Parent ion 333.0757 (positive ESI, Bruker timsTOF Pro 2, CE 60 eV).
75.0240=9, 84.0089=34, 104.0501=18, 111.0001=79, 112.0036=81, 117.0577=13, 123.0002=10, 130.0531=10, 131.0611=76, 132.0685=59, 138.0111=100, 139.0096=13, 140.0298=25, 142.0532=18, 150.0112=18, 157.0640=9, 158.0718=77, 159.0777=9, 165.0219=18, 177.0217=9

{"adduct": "[M+H]+", "neutral_mass": "332.0676", "formula": "C15H13ClN4O3", "fragments": "177.0217 C9H6ClN2+; 158.0718 C9H8N3+; 142.0532 C9H6N2+; 112.0036 C4H2NO3+; 111.0001 C6H4Cl+; 84.0089 C3H2NO2+; 75.0240 C6H3+", "rdbe": "11", "smiles": "n1oc(C(=O)Nc2cnn(-c3ccccc3Cl)c2)cc1OCC", "name": "N-[1-(2-chlorophenyl)-1H-pyrazol-4-yl]-3-ethoxy-1,2-oxazole-5-carboxamide"}
